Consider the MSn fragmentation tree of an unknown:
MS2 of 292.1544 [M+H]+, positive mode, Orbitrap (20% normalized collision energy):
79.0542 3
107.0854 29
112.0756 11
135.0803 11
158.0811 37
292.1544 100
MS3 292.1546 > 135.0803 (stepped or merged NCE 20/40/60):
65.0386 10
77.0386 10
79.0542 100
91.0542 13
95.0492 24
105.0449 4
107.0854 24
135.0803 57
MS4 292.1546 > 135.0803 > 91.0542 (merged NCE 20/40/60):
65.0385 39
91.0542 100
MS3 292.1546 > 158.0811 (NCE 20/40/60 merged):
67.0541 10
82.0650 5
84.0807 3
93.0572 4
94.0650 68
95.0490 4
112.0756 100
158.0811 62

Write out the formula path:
C16H22NO4+ -(C7H11NO3)-> C9H11O+ -(C2H4O)-> C7H7+
C16H22NO4+ -(C9H10O)-> C7H12NO3+
1. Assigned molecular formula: C16H21NO4
2. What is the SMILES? O=C(O)C1CC2OCCC2N1C(=O)C1CC2C=CC1CC2
